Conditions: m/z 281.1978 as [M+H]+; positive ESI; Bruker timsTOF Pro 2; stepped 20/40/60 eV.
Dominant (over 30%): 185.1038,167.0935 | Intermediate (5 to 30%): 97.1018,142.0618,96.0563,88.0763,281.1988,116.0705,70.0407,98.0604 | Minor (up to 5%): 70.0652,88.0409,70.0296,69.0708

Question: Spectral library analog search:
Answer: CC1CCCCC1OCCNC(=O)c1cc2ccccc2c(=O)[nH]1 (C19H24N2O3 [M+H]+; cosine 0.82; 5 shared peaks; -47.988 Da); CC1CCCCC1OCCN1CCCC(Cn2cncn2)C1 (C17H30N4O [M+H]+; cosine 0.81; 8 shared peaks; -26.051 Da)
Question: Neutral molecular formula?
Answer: C14H24N4O2
Question: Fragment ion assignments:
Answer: 185.1038 C7H13N4O2+; 167.0935 C7H11N4O+; 97.1018 C7H13+
Question: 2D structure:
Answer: CC1CCCCC1OCCNC(=O)C(C)n1cncn1
